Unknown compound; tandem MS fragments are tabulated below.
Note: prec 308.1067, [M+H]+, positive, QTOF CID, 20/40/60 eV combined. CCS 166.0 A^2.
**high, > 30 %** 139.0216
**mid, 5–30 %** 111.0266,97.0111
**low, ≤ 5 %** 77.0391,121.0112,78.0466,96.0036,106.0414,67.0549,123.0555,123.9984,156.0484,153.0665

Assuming [M+H]+, what neutral mass results? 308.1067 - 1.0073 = 307.0994 Da.
Elemental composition C14H17N3O3S (+1.2 ppm, RDBE 8), picked from 47 formulas within 10 ppm.
Taking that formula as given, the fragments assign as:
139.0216 C7H7OS+, loss of C7H11N3O2
111.0266 C6H7S+, loss of C8H11N3O3
97.0111 C5H5S+, loss of C9H13N3O3
The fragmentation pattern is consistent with CCc1ccsc1C(=O)NC1(c2ncon2)CCOCC1, formula C14H17N3O3S.
